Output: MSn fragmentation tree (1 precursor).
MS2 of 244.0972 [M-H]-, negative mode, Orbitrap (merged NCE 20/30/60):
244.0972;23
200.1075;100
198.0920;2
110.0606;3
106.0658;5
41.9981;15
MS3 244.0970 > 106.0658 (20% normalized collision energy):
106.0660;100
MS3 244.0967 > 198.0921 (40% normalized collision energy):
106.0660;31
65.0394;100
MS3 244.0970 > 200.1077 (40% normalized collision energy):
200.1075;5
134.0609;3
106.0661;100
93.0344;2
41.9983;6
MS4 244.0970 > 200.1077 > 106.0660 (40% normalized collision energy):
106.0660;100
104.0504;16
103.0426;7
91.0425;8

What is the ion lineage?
C14H14NO3- -(C7H6O3)-> C7H8N-
C14H14NO3- -(CH2O2)-> C13H12NO-
C14H14NO3- -(CO2)-> C13H14NO- -(C6H6O)-> C7H8N-
{"formula": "C14H15NO3", "smiles": "Cc1ccc(NC(=O)C2CC=CC2)cc1C(=O)O"}
